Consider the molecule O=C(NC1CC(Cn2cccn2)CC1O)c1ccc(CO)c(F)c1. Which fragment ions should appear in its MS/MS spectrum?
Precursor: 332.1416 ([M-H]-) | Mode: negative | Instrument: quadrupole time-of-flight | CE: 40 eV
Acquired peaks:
strong (>30%): 67.0307 105.0348 125.0404 168.0461 262.0887 282.1255 314.1310
medium (5-30%): 83.0506 206.0929 209.0493 330.1268 332.1418
CCS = 183.6
